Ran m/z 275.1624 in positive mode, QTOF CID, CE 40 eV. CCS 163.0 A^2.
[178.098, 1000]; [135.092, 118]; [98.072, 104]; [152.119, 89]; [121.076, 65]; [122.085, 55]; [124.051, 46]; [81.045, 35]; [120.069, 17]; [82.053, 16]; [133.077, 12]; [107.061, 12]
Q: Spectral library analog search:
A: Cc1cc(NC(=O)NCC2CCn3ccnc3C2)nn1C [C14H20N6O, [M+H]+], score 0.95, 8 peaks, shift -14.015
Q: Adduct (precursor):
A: [M+H]+
Q: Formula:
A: C13H18N6O
Q: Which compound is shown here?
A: 1-({5H,6H,7H,8H-imidazo[1,2-a]pyridin-7-yl}methyl)-3-(1-methyl-1H-pyrazol-3-yl)urea
Q: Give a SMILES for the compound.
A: Cn1ccc(NC(=O)NCC2CCn3ccnc3C2)n1
